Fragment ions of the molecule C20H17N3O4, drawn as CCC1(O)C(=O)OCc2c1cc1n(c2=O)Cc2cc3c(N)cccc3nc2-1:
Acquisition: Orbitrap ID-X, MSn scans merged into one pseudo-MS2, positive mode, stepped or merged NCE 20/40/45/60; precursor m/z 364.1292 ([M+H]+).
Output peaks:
155.0604 25%
183.0792 56%
190.0652 9%
191.0730 8%
192.0682 9%
196.0870 8%
220.0871 11%
221.1076 11%
234.1028 40%
235.1106 35%
236.1184 19%
263.1053 21%
264.1132 49%
292.1448 10%
320.1395 85%
364.1294 100%
